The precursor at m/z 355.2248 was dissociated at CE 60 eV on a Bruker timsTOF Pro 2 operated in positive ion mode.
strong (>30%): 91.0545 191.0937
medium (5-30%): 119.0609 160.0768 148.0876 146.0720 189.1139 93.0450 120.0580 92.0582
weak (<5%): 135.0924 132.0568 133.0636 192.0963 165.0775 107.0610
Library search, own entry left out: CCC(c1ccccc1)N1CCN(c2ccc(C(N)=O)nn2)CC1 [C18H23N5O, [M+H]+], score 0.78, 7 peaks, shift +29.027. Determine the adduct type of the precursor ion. [M+H]+. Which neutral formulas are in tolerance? C19H26N6O (+2.0 ppm), C15H34N2O5S (-3.7 ppm), C21H32F2S (-5.0 ppm), C17H36FO2PS (+5.0 ppm); 34 CHNOPSFCl formulas within 10 ppm. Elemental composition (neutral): C19H26N6O. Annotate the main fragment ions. 191.0937 C9H11N4O+; 189.1139 C10H13N4+; 148.0876 C8H10N3+; 146.0720 C8H8N3+; 135.0924 C8H11N2+; 120.0580 C6H6N3+; 119.0609 C7H7N2+; 91.0545 C7H7+. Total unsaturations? 10. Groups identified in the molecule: amide; tertiary amine; benzene ring; piperazine. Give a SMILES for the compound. CN(CCN1CCN(c2cncc(C(N)=O)n2)CC1)Cc1ccccc1.
